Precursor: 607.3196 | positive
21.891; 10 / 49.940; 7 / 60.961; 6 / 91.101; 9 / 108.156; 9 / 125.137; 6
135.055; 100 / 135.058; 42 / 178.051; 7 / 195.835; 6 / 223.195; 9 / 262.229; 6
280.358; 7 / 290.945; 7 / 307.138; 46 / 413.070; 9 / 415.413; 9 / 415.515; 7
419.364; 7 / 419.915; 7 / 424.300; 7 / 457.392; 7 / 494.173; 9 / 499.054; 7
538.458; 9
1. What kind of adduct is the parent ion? [2M+H]+
2. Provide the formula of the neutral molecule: C14H20F3N3O
3. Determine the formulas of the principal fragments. 135.055 C7H7N2O+
4. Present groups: amide, pyrazole, trifluoromethyl
5. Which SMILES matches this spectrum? CC(C)(C)CC(NC(=O)c1cc(C2CC2)[nH]n1)C(F)(F)F
6. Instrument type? Bruker timsTOF Pro 2
7. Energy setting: 60 eV
8. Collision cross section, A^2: 242.7
